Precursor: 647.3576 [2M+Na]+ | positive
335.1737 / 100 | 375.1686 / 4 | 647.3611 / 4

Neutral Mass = 312.1838
Formula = C19H24N2O2
Instrument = Bruker timsTOF Pro 2
Collision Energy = stepped 20/40/60 eV
Ccs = 268.6
